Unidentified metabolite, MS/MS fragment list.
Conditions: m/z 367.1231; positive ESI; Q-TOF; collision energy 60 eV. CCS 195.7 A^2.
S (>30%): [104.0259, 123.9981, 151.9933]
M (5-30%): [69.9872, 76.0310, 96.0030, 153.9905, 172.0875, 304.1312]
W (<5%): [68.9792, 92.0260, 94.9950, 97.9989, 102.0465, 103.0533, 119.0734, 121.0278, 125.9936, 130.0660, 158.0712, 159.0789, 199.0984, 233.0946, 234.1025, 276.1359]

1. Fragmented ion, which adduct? [M+H]+
2. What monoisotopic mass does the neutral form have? 366.1150
3. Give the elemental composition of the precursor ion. C19H19N4O2S+
4. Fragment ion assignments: 104.0259 C5H2N3+; 96.0030 C5H4S+; 76.0310 C6H4+
5. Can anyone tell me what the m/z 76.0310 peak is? C6H4+
6. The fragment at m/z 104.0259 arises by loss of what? C14H17NO2S
7. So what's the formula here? C19H18N4O2S
8. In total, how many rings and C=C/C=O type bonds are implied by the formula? 13
9. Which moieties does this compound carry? amide; benzene ring
10. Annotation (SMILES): CS(=O)c1ccc(C(=O)N2CCn3c(nnc3-c3ccccc3)C2)cc1
11. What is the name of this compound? 7-(4-methanesulfinylbenzoyl)-3-phenyl-5H,6H,7H,8H-[1,2,4]triazolo[4,3-a]pyrazine
